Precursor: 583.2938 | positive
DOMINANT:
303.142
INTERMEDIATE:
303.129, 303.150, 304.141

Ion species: [2M+Na]+
Determine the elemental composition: C13H20N4O3
Precursor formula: C26H40N8NaO6+
Which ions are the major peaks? 303.142 C13H20N4NaO3+
MS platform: Bruker timsTOF Pro 2
Collision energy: 40 eV
CCS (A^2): 225.2
